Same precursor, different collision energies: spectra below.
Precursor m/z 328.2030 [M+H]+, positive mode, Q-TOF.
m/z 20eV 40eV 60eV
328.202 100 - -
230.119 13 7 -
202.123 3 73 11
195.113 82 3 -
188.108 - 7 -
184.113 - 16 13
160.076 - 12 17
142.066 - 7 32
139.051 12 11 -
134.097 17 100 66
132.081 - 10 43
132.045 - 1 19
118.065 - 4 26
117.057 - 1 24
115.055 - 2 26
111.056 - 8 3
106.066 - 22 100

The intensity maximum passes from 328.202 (C19H26N3O2+) at low energy to 106.066 (C7H8N+) at high energy.
1. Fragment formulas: 202.123 C13H16NO+, 195.113 C10H15N2O2+, 184.113 C13H14N+, 160.076 C10H10NO+, 142.066 C10H8N+, 139.051 C6H7N2O2+, 134.097 C9H12N+, 132.081 C9H10N+
2. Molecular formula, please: C19H25N3O2
3. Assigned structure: CC1Cc2ccccc2N1C(=O)CCCc1nc(C(C)(C)C)no1
